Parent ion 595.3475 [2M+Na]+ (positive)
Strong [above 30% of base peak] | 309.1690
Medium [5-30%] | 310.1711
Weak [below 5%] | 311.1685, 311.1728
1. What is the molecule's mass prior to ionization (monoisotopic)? 286.1794
2. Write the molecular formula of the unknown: C16H22N4O
3. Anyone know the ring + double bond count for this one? 8
4. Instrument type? Bruker timsTOF Pro 2
5. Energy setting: 20 eV
6. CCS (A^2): 244.8
